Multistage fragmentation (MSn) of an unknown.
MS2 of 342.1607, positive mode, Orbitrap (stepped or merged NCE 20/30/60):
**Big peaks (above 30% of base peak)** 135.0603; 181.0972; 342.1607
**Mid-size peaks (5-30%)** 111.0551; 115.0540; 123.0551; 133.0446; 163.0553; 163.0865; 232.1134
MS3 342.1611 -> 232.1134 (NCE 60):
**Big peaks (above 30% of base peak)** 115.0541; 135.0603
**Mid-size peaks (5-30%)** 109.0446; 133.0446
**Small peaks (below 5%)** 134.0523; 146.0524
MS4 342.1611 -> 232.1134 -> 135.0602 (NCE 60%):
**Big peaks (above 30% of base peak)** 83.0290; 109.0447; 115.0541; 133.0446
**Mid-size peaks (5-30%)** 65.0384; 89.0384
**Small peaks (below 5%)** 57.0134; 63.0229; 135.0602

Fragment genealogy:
C19H21FN3O2+ -(C5H6N2O)-> C14H15FNO+ -(C5H7NO)-> C9H8F+
Adduct: [M+H]+
Formula: C19H20FN3O2
Smiles: C1CC1(C(=O)N1CC(Cn2nc(C)ccc2=O)C1)c1ccc(F)cc1
Name: 2-({1-[1-(4-fluorophenyl)cyclopropanecarbonyl]azetidin-3-yl}methyl)-6-methyl-2,3-dihydropyridazin-3-one
